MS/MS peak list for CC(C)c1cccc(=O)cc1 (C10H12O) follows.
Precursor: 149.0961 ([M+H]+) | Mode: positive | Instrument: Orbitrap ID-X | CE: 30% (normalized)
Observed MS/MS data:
+++ >30%: 55.0541; 107.0490; 149.0961 | ++ 5-30%: 79.0540; 91.0540; 121.0647; 131.0855; 133.0647; 134.0726 | + <5%: 93.0697; 95.0489
